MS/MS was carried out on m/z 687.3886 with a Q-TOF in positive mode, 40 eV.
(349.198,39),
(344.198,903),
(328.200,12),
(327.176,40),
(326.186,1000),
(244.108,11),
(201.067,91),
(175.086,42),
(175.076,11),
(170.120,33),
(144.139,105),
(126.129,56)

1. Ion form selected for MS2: [2M+H]+
2. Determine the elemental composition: C19H25N3O3
3. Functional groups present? alcohol, urea, benzene ring, pyridine
4. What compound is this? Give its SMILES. c12ccccc1[nH]c(=O)cc2CNC(=O)N(C)CC1CCCCC1O
